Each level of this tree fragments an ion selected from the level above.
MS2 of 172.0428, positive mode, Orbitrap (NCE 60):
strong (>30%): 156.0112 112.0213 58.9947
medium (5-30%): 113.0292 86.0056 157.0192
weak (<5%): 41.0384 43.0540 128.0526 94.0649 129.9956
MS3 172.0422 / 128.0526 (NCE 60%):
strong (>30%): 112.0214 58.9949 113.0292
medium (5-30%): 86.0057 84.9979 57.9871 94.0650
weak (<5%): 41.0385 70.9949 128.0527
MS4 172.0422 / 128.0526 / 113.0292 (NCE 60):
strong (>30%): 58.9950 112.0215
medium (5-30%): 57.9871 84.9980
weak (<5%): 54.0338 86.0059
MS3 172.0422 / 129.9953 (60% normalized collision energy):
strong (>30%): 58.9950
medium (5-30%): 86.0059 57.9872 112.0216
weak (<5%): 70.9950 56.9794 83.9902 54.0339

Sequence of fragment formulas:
C7H10NO2S+, minus CO2 gives C6H10NS+, minus CH3 gives C5H7NS+
C7H10NO2S+, minus C3H6 gives C4H4NO2S+
1. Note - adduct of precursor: [M+H]+
2. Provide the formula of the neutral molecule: C7H9NO2S
3. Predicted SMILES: CC(C)c1ncc(C(=O)O)s1
